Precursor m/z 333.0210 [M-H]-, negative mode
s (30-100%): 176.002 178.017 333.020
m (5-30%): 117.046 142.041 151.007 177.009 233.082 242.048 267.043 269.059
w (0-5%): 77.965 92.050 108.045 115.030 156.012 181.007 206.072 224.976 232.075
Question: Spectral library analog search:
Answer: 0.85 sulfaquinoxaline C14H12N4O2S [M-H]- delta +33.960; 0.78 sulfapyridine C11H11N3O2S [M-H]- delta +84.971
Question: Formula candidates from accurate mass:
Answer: C10H9F3N6S2 (+0.2 ppm), C11H17ClF2O3S2 (+2.1 ppm), C14H11ClN4O2S (-2.5 ppm); 56 CHNOPSFCl formulas within 5 ppm
Question: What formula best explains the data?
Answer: C14H11ClN4O2S
Question: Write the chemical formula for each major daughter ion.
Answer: 178.017 C8H5ClN3-; 177.009 C8H4ClN3-; 176.002 C8H3ClN3-; 142.041 C8H4N3-
Question: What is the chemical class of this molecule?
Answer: Benzene and substituted derivatives / Benzenesulfonamides
Question: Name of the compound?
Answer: Chlorsulfaquinoxaline
Question: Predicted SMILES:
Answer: Nc1ccc(S(=O)(=O)Nc2cnc3c(Cl)cccc3n2)cc1
Question: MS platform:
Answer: Orbitrap ID-X
Question: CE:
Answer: 45% (normalized)
